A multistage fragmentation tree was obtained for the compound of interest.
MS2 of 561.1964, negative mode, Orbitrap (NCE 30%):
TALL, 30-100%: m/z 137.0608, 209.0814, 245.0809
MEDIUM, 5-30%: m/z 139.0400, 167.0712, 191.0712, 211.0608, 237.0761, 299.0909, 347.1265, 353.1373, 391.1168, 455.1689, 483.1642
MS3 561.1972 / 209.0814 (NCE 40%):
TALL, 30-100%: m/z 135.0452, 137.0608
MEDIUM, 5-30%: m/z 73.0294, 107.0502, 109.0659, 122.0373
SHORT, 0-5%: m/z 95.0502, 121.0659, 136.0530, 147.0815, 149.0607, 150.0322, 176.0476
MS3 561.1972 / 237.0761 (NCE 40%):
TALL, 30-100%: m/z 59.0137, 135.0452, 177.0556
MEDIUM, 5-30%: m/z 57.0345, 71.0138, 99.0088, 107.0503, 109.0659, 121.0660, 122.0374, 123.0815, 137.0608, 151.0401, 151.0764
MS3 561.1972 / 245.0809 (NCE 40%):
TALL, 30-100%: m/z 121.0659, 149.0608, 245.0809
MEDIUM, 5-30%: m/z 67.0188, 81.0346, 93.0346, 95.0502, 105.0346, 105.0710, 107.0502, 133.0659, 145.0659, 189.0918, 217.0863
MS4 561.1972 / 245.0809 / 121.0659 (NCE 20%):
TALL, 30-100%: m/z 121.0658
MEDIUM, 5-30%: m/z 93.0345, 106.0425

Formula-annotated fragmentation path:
C28H33O12-, minus C17H20O8 gives C11H13O4-
C28H33O12-, minus C16H20O7 gives C12H13O5-
C28H33O12-, minus C14H20O8 gives C14H13O4-, minus C6H4O3 gives C8H9O-
Adduct: [M+HCOO]-
Formula: C27H32O10
Np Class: Terpenoids; Triterpenoids; Limonoids
Smiles: COC(=O)C(O)C1C2(C)CC3(O)C(C(=O)C2O)C24OC25CC(=O)OC(c2ccoc2)C5(C)CCC4C13C
Main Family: Meliaceae
